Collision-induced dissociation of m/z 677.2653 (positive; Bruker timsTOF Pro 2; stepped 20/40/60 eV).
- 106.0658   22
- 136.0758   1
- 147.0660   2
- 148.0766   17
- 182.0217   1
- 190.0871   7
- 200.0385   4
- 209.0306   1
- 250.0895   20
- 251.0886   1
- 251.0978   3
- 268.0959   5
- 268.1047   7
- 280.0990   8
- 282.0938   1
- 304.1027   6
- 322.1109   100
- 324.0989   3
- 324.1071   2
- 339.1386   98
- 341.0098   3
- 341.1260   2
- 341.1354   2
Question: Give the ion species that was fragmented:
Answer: [2M+H]+
Question: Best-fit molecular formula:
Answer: C16H22N2O4S
Question: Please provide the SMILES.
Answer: O=C(N)CCN(C(=O)CS(=O)(=O)C1CCCC1)c1ccccc1
